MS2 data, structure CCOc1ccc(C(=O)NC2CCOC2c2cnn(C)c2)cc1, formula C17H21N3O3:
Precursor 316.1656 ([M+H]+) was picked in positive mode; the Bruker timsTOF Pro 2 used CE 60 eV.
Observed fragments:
mz = [65.0388,93.0338,121.0289,149.0604];
relInt = [9,57,100,3];
ion = ["C5H5+","C6H5O+","C7H5O2+","C9H9O2+"]
CCS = 181.6
